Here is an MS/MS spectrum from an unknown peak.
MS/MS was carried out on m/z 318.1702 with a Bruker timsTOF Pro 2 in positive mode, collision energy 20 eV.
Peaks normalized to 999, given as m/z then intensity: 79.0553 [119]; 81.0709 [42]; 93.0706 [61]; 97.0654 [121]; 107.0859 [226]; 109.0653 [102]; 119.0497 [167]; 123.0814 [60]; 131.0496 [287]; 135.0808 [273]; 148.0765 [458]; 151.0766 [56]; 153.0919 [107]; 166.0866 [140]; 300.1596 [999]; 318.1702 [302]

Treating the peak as [M+H]+ leaves a neutral of 318.1702 - 1.0073 = 317.1629 Da.
Taking C18H23NO4 from the 27 candidates at 10 ppm (+0.7 ppm error, RDBE 8).
Which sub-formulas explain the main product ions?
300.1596 C18H22NO3+, loss of water (H2O)
166.0866 C9H12NO2+, loss of C9H12O2
148.0765 C9H10NO+, loss of C9H14O3
135.0808 C9H11O+, loss of C9H13NO3
131.0496 C9H7O+, loss of C9H17NO3
119.0497 C8H7O+, loss of C10H17NO3
107.0859 C8H11+, loss of C10H13NO4
97.0654 C6H9O+, loss of C12H15NO3
79.0553 C6H7+, loss of C12H17NO4
These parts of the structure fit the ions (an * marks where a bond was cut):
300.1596 *C(=O)c1ccc(CCNC(=O)C2CC2C2CCOCC2)cc1
135.0808 *CCc1ccc(C(*)=O)cc1
131.0496 *CCc1ccc(C(*)=O)cc1
119.0497 *Cc1ccc(C(*)=O)cc1
Confirmed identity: rac-4-(2-{[(1R,2S)-2-(oxan-4-yl)cyclopropyl]formamido}ethyl)benzoic acid, C18H23NO4, O=C(O)c1ccc(CCNC(=O)C2CC2C2CCOCC2)cc1
